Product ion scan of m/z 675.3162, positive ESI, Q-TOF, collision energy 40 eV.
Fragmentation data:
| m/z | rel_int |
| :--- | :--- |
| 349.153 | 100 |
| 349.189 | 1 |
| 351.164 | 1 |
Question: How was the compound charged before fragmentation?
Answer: [2M+Na]+
Question: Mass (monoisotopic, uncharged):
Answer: 326.1630
Question: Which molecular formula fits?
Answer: C19H22N2O3
